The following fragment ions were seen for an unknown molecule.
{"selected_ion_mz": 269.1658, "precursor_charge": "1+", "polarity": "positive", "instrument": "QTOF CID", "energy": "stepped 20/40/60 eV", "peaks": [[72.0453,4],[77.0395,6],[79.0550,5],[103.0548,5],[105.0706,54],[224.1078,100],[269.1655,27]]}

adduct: [M+H]+
neutral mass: 268.1576
precursor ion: C17H21N2O+
fragments: 224.1078 C15H14NO+; 105.0706 C8H9+; 77.0395 C6H5+
neutral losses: C2H7N (dimethylamine or ethylamine) to 224.1078
diagnostic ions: 77.0395 = phenyl
formula: C17H20N2O
rdbe: 9
groups: amide, aniline nitrogen, benzene ring
smiles: c1(C)cccc(CNc2ccc(C(=O)N(C)C)cc2)c1
name: N,N-dimethyl-4-{[(3-methylphenyl)methyl]amino}benzamide
